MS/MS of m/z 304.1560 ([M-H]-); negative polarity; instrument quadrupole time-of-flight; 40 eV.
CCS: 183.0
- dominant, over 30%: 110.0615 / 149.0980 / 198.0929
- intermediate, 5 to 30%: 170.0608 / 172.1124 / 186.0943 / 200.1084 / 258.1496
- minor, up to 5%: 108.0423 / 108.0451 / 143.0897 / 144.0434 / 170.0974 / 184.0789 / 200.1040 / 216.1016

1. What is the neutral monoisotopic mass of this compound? 305.1627
2. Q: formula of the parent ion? C17H22NO4-
3. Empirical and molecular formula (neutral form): C17H23NO4
4. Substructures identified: carboxylic acid; amide; benzene ring; piperidine
5. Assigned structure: CC(C)OCc1ccc(C(=O)N2CCCCC2C(=O)O)cc1
